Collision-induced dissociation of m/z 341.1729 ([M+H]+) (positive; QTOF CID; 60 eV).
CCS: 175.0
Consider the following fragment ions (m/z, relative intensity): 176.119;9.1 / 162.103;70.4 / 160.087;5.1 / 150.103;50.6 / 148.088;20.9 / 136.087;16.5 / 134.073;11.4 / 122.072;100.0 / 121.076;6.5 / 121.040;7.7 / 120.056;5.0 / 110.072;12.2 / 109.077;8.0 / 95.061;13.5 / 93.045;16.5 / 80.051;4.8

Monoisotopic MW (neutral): 340.1648
What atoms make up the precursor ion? C17H21N6O2+
Annotate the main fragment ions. 162.103 C9H12N3+; 150.103 C8H12N3+; 148.088 C8H10N3+; 136.087 C7H10N3+; 122.072 C6H8N3+
Suggest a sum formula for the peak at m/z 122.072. C6H8N3+
To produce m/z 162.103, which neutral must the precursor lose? C8H9N3O2
Deduce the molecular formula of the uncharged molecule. C17H20N6O2
double_bond_equivalents: 11
Which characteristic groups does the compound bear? tertiary amine; aniline nitrogen; furan
Any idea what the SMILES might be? Cc1ccc(N2CCCN(Cc3nc(-c4ccoc4)no3)CC2)nn1
